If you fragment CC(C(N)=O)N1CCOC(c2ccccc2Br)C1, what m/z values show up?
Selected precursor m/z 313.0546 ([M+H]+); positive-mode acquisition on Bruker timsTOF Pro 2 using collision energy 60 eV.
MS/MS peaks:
<pre>
70.0651 / 6% C4H8N+
91.0541 / 8% C7H7+
102.0461 / 14% C8H6+
103.0541 / 10% C8H7+
104.0619 / 13% C8H8+
115.0543 / 6% C9H7+
116.0621 / 4% C9H8+
117.0695 / 5% C9H9+
118.0653 / 10%
119.0733 / 9%
128.0622 / 13% C10H8+
129.0696 / 6% C10H9+
130.0654 / 100% C9H8N+
143.0725 / 6% C10H9N+
144.0809 / 15% C10H10N+
158.0970 / 3% C11H12N+
168.9652 / 8% C7H6Br+
174.0914 / 5% C11H12NO+
</pre>
Collision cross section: 161.9
